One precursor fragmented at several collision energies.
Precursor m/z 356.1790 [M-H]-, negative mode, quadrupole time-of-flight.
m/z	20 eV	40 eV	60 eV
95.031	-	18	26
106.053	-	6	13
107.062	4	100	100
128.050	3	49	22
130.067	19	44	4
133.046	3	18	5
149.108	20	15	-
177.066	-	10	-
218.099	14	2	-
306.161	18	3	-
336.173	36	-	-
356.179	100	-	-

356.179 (C20H23FN3O2-) rules the low-energy spectrum, and 107.062 (C6H7N2-) rules the high-energy one.
Question: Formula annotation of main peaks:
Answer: 336.173 C20H22N3O2-; 306.161 C19H20N3O-; 218.099 C13H13FNO-; 177.066 C9H9N2O2-; 149.108 C9H13N2-; 133.046 C9H6F-; 130.067 C9H8N-; 128.050 C9H6N-
Question: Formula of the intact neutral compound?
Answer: C20H24FN3O2
Question: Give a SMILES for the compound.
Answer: C1C(NC(=O)C2CCOC2c2ccnn2C(C)C)C1c1ccccc1F
Question: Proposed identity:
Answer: (2S,3S)-N-[2-(2-fluorophenyl)cyclopropyl]-2-[1-(propan-2-yl)-1H-pyrazol-5-yl]oxolane-3-carboxamide
